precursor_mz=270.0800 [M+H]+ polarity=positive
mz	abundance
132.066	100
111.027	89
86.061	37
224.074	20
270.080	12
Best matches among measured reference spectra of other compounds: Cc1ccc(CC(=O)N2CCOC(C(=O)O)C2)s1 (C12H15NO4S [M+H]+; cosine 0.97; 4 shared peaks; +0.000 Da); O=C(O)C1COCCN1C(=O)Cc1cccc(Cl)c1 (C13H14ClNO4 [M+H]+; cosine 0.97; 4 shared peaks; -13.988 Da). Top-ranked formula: C12H15NO4S. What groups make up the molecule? carboxylic acid, amide, morpholine, thiophene. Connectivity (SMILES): Cc1ccc(CC(=O)N2CCOCC2C(=O)O)s1. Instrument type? Bruker timsTOF Pro 2. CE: 20 eV. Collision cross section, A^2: 158.4.
